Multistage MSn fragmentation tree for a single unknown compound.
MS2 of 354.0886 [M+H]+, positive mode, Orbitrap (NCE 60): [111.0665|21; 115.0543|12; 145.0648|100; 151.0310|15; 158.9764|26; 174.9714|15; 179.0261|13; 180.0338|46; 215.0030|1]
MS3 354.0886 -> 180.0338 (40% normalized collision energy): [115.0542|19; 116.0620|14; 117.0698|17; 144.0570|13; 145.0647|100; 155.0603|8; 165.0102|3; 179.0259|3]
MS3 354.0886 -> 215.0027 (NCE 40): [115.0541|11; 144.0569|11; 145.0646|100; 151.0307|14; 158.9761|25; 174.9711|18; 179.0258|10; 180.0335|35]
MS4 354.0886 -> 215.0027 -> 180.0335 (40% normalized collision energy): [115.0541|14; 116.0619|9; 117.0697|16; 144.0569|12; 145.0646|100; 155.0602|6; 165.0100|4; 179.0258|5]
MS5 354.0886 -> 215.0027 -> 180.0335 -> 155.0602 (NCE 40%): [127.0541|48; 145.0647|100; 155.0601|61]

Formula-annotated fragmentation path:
C15H18Cl2N5O+ -(C5H9N5)-> C10H9Cl2O+ -(Cl)-> C10H9ClO+
- Provide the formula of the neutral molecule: C15H17Cl2N5O
- Candidate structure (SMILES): c1cc(Cl)c(Cl)c2c1C(NCc1nnnn1C1CC1)CCCO2
